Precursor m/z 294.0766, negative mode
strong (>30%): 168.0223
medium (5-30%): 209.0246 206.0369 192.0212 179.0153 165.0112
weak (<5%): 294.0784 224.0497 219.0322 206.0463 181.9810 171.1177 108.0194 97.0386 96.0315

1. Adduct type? [M-H]-
2. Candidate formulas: C12H14ClN5O2 (+0.9 ppm), C6H16ClF2N5O4 (-6.8 ppm), C9H17F4NO3S (-9.0 ppm); 41 CHNOPSFCl formulas within 10 ppm
3. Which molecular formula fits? C12H14ClN5O2
4. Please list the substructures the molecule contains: amide, methoxy, benzene ring, aryl chloride
5. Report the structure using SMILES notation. COCC(NC(=O)c1ccc(C)c(Cl)c1)c1nnn[nH]1
6. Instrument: Bruker timsTOF Pro 2
7. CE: 40 eV
8. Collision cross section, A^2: 172.7
